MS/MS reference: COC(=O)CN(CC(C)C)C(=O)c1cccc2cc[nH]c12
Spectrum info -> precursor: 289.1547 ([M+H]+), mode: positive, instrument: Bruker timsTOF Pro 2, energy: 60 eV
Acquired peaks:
89.0390 27
116.0503 100
144.0452 6
